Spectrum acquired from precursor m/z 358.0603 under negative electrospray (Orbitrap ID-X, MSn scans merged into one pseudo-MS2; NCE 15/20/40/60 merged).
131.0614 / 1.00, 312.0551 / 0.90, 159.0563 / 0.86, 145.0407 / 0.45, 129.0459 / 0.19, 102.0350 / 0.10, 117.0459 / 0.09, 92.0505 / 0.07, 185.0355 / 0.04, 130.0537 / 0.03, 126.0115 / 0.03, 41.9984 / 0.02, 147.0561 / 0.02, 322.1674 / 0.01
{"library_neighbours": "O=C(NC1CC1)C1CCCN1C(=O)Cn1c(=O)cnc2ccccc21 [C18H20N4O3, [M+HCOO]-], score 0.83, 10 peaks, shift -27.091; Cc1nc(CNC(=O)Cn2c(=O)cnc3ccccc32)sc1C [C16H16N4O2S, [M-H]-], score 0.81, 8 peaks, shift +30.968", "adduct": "[M+HCOO]-", "formula": "C16H12ClN3O2", "precursor_ion": "C17H13ClN3O4-", "fragments": "312.0551 C16H11ClN3O2-, 159.0563 C9H7N2O-, 145.0407 C8H5N2O-, 131.0614 C8H7N2-, 129.0459 C8H5N2-, 117.0459 C7H5N2-, 102.0350 C7H4N-, 92.0505 C6H6N-", "groups": "amide, benzene ring, aryl chloride", "smiles": "c1ccc2ncc(=O)n(CC(=O)Nc3ccc(Cl)cc3)c2c1"}
